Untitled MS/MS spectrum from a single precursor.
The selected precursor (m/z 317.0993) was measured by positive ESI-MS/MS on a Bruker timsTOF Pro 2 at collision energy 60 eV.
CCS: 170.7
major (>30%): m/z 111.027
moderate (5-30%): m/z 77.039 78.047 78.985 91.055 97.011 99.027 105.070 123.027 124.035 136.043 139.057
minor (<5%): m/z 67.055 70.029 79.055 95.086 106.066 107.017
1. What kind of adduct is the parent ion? [M+H]+
2. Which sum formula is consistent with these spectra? C13H20N2O3S2
3. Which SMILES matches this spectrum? Cc1ccc(CC(C)NC(=O)N2CCS(=O)(=O)CC2)s1
